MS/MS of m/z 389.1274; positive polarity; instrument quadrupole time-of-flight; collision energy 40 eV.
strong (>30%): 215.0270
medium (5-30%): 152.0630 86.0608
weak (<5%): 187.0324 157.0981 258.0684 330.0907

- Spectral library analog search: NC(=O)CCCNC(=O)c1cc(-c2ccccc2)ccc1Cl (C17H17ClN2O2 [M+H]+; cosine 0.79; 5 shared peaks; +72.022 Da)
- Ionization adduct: [M+H]+
- What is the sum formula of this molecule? C20H21ClN2O4
- Contained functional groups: carboxylic acid, amide, benzene ring, aryl chloride
- Structure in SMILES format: CC(=O)NCCN(C(=O)c1cc(-c2ccccc2)ccc1Cl)C(C)C(=O)O
